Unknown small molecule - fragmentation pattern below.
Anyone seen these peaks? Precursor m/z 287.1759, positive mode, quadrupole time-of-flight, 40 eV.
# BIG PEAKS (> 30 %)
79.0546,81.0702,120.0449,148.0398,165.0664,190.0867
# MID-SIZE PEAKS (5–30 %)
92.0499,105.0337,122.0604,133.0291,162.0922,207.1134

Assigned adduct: [M+H]+. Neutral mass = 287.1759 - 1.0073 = 286.1686 Da.
Within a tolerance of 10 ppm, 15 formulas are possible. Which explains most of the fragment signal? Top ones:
C10H22N8S -0.7 ppm, 65%
C17H22N2O2 +1.7 ppm, 100%
C12H23ClN6 +4.7 ppm, 64%
C10H19FN8O +7.1 ppm, 52%
Given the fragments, C17H22N2O2 is the most plausible formula (+1.7 ppm; RDBE 8).
Fragment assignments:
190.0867 C11H12NO2+, loss of C6H11N
148.0398 C8H6NO2+, loss of C9H17N
120.0449 C7H6NO+, loss of C10H17NO
81.0702 C6H9+, loss of C11H14N2O2
79.0546 C6H7+, loss of C11H16N2O2
Output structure CCCNC(=O)c1cccc(C(=O)NC2CC=CCC2)c1, formula C17H22N2O2.
